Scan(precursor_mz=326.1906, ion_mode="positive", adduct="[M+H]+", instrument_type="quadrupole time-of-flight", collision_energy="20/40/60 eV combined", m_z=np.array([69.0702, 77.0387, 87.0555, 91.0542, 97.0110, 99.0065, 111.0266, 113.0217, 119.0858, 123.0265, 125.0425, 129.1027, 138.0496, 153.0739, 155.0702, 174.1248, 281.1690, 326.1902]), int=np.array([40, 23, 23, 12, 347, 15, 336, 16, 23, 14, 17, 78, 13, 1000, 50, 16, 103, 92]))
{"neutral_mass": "325.1824", "precursor_ion": "C16H28N3O2S+", "fragments": "281.1690 C15H25N2OS+; 153.0739 C9H13S+; 97.0110 C5H5S+", "formula": "C16H27N3O2S", "smiles": "CC(C)N(CC(N)=O)CC(=O)NC(c1cccs1)C(C)(C)C"}
